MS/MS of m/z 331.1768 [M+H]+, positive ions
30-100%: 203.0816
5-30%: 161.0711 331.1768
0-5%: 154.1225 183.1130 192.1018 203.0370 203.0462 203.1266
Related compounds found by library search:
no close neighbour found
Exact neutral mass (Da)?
330.1692
From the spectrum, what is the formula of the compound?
C17H22N4O3
Interpreted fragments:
203.0816 C11H11N2O2+, 161.0711 C9H9N2O+
What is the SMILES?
Cn1c(=O)n(CCC(=O)N2CCCC(C(N)=O)C2)c2ccccc21
MS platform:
Orbitrap ID-X
CE:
NCE 20%
